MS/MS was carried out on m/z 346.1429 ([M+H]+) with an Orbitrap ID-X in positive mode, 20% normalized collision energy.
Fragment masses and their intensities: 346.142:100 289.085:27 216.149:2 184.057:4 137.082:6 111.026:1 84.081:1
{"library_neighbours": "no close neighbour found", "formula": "C22H19NO3", "fragments": "137.082 C8H11NO+", "smiles": "CCOc1ccccc1NC(=O)c1ccccc1C(=O)c1ccccc1", "name": "2-benzoyl-N-(2-ethoxyphenyl)benzamide"}
